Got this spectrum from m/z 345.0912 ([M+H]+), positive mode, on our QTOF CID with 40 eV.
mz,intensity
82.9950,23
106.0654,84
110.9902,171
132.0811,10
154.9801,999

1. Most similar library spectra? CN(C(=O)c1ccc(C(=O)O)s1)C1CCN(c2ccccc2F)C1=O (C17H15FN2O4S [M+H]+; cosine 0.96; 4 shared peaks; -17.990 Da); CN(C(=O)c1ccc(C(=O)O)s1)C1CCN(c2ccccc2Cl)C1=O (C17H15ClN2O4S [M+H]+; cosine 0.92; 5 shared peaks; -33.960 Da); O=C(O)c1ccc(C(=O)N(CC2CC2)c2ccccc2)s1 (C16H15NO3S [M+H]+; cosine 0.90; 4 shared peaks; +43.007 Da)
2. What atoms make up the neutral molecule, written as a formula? C17H16N2O4S
3. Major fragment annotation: 154.9801 C6H3O3S+; 110.9902 C5H3OS+; 106.0654 C7H8N+
4. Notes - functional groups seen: carboxylic acid; amide; lactam; benzene ring; thiophene
5. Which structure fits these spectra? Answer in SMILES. CN(C(=O)c1ccc(C(=O)O)s1)C1CCN(c2ccccc2)C1=O
